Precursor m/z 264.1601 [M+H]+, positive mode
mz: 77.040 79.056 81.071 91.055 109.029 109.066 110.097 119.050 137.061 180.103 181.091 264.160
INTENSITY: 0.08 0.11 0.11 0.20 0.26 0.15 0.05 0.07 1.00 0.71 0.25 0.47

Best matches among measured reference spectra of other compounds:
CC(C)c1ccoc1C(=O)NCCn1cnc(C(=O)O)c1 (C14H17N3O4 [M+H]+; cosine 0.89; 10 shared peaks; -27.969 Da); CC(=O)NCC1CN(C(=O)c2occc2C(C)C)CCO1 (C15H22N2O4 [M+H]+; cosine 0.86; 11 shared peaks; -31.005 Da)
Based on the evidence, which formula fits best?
C15H21NO3
Write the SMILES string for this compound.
CC(C)c1ccoc1C(=O)N1CCOCC2(CC2)C1
MS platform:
Bruker timsTOF Pro 2
CE:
20/40/60 eV combined
Collision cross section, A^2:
159.8
